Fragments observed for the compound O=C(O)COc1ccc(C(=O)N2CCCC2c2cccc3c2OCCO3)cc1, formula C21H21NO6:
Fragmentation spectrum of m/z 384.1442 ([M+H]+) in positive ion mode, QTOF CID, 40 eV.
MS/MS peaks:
121.0295 : 15 = C7H5O2+
179.0351 : 100 = C9H7O4+
189.0919 : 7 = C12H13O2+
CCS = 184.2
